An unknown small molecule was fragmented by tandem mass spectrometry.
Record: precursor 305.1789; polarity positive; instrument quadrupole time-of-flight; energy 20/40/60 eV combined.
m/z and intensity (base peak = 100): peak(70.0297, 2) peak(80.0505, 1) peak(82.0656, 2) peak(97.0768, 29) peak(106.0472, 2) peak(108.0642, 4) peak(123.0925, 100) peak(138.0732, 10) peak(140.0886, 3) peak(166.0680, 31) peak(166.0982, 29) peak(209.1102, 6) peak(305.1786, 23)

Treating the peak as [M+H]+ leaves a neutral of 305.1789 - 1.0073 = 304.1716 Da.
Accurate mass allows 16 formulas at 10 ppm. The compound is C13H22F2N4O2 (+1.8 ppm, 4 rings plus double bonds).
Product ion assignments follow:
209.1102 C8H15F2N2O2+, loss of C5H8N2
166.0680 C6H10F2NO2+, loss of C7H13N3
138.0732 C5H10F2NO+, loss of C8H13N3O
97.0768 C5H9N2+, loss of C8H14F2N2O2
So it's c1c(C(C)NC(=O)N(CCOC)CC(F)F)c(C)nn1C, which fits C13H22F2N4O2.
